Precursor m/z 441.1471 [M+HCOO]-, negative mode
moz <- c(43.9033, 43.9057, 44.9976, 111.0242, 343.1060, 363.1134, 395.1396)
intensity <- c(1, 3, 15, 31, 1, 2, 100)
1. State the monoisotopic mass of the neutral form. 396.1485
2. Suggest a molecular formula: C22H21FN2O4
3. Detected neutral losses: CH2O2 (formic acid from the adduct) to 395.1396
4. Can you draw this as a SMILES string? COC(=O)C1CC(Oc2ccccc2F)CN1C(=O)Cc1c[nH]c2ccccc12
5. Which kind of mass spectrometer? Orbitrap ID-X
6. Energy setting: NCE 15
